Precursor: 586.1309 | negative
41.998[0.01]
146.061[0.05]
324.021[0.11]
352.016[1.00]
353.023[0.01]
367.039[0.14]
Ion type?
[M-H]-
Which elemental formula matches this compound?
C32H27Cl2N3O4
Ion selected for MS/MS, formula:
C32H26Cl2N3O4-
Major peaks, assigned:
146.061 C9H8NO-
What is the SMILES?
c1cc(-c2cc(-c3cc(Cl)cc(Cl)c3)nn2C(C)c2ccc(C(=O)NCCC(=O)O)cc2)cc2ccc(OC)cc12
Instrument:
Orbitrap ID-X
Which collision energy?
60% (normalized)
